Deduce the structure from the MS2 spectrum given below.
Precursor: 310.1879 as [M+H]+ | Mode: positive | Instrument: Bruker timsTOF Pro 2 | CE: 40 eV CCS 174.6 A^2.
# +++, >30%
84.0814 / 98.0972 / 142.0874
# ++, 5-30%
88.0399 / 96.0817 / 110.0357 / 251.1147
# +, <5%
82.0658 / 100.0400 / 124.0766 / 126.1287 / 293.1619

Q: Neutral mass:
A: 309.1801
Q: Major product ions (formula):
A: 251.1147 C11H15N4O3+, 142.0874 C7H12NO2+, 110.0357 C4H4N3O+, 98.0972 C6H12N+, 96.0817 C6H10N+, 88.0399 C3H6NO2+, 84.0814 C5H10N+, 82.0658 C5H8N+
Q: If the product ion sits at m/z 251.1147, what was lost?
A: C3H9N
Q: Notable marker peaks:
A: 84.0814 = tetrahydropyridinium (piperidine type)
Q: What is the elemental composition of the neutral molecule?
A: C14H23N5O3
Q: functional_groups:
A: amide, aniline nitrogen, piperidine, imidazole
Q: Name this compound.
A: 5-amino-1-{1-[2-(propan-2-yloxy)acetyl]piperidin-4-yl}-1H-imidazole-4-carboxamide
Q: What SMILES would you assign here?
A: CC(C)OCC(=O)N1CCC(n2cnc(C(N)=O)c2N)CC1
